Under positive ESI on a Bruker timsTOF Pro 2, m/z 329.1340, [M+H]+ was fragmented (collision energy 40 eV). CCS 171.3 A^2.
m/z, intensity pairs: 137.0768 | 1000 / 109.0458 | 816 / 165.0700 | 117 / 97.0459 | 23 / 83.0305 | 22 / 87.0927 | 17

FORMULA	C15H21FN2O3S
SMILES	CC(C)(C(=O)N1CCC(NS(C)(=O)=O)C1)c1cccc(F)c1
NAME	N-{1-[2-(3-fluorophenyl)-2-methylpropanoyl]pyrrolidin-3-yl}methanesulfonamide
